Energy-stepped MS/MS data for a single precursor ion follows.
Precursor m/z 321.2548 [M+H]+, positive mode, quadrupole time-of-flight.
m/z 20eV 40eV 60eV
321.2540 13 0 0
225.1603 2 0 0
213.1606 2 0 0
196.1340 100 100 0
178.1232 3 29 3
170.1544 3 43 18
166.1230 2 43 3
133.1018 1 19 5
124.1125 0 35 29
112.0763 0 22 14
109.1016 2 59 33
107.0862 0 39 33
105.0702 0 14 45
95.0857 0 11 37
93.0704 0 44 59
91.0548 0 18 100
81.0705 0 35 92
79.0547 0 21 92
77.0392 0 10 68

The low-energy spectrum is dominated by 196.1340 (C11H18NO2+), the high-energy spectrum by 91.0548 (C7H7+).
Peak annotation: 196.1340 C11H18NO2+; 178.1232 C11H16NO+; 170.1544 C10H20NO+; 166.1230 C10H16NO+; 133.1018 C10H13+; 124.1125 C8H14N+; 112.0763 C6H10NO+; 109.1016 C8H13+. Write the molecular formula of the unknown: C19H32N2O2. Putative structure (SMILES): O=C(NCC1(C2CC2)CCC1)N1CCC(C2CCOCC2)CC1.
